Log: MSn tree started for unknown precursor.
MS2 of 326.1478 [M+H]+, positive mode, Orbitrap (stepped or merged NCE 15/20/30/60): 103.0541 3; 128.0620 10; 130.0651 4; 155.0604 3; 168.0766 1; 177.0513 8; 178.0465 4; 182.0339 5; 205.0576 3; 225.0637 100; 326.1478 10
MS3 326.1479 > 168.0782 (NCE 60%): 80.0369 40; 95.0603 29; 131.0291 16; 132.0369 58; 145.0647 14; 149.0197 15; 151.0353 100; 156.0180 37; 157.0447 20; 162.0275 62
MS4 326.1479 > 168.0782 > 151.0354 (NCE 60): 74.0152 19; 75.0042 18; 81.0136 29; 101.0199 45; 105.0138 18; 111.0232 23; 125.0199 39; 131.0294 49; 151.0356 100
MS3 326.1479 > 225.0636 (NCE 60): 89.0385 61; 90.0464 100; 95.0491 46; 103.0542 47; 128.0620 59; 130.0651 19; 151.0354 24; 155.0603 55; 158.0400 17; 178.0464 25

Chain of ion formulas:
C16H19F3N3O+ -(C5H11NO)-> C11H8F3N2+
Molecular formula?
C16H18F3N3O
Candidate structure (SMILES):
FC(F)(F)c1ccn(-c2ccc(CNC3CCOCC3)cc2)n1
